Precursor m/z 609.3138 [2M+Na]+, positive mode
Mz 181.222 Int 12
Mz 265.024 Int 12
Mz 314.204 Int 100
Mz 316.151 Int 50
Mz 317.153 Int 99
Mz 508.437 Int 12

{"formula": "C16H23NO4", "precursor_ion": "C32H46N2NaO8+", "fragments": "316.151 C16H23NNaO4+", "instrument": "Bruker timsTOF Pro 2", "collision_energy": "20 eV", "ccs": "248.6"}
